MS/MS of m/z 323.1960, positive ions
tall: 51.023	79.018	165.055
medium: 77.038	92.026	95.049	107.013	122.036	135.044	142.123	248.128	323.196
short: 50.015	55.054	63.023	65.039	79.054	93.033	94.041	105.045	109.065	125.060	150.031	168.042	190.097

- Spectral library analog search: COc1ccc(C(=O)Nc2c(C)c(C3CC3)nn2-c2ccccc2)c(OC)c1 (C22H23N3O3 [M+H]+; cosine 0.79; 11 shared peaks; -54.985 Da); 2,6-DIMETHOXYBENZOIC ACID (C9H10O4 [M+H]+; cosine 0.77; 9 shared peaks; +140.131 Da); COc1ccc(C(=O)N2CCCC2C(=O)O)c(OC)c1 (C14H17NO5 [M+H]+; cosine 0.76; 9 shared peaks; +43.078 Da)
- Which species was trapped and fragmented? [M+H]+
- What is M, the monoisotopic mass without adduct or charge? 322.1893
- What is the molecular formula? C17H26N2O4
- Write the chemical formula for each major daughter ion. 165.055 C9H9O3+, 122.036 C7H6O2+, 92.026 C6H4O+, 79.018 C5H3O+, 51.023 C4H3+
- Contained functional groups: amide, methoxy, tertiary amine, benzene ring, piperidine
- Structure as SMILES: COCCN1CCC(NC(=O)c2ccc(OC)cc2OC)CC1
- MS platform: Orbitrap ID-X, MSn scans merged into one pseudo-MS2
- CE: NCE 20/30/40/60 merged
